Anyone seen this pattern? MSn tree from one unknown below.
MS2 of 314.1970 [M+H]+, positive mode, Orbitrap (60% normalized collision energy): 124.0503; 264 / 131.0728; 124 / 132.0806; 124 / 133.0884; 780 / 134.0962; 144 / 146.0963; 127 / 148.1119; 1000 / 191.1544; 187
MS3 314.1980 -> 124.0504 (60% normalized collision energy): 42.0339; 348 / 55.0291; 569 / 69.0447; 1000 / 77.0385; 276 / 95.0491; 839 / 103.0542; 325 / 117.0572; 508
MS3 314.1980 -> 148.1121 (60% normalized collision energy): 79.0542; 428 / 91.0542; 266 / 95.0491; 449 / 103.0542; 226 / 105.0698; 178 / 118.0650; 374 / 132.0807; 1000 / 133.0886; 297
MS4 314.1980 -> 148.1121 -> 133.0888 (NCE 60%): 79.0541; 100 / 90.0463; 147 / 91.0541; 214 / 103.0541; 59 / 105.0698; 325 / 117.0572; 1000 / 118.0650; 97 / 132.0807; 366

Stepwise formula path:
C17H24N5O+ -(C12H18N2)-> C5H6N3O+
C17H24N5O+ -(C7H10N4O)-> C10H14N+ -(CH3)-> C9H11N+
1. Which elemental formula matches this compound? C17H23N5O
2. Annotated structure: Cc1cccc(N2CCN(C(=O)Nc3cnn(C)c3)CC2)c1C
